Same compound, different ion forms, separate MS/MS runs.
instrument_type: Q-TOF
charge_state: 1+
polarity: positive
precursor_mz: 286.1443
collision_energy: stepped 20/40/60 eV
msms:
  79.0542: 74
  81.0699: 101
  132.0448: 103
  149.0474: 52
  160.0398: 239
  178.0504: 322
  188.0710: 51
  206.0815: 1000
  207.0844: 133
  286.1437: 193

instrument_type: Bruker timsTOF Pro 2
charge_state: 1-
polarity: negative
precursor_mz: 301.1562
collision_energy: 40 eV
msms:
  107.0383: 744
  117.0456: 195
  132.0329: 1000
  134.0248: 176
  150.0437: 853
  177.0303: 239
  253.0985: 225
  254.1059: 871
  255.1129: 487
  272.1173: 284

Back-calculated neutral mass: 302.1636 from 286.1443 as [M+H-NH3]+, 302.1635 from 301.1562 as [M-H]-.
State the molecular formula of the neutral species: C17H22N2O3. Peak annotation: from the [M-H]- precursor, 255.1129 C15H15N2O2-, 254.1059 C15H14N2O2-, 150.0437 C7H6N2O2-, 132.0329 C7H4N2O-, 107.0383 C6H5NO-. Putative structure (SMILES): CCOc1ccc(NC(=O)C2CC23CCCC3)c(C(N)=O)c1.
